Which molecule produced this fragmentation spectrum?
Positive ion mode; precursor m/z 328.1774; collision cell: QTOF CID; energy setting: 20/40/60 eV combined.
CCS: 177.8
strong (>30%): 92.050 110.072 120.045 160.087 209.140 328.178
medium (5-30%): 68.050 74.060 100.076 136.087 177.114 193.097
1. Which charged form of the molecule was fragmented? [M+H]+
2. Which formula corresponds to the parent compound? C17H21N5O2
3. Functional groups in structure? amide; methoxy; pyridine; pyrrolidine
4. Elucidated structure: C1CC1c1n[nH]c(C2CC(OC)CN2C(=O)Cc2cccnc2)n1
5. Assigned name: 1-[(2S,4R)-2-(3-cyclopropyl-1H-1,2,4-triazol-5-yl)-4-methoxypyrrolidin-1-yl]-2-(pyridin-3-yl)ethan-1-one
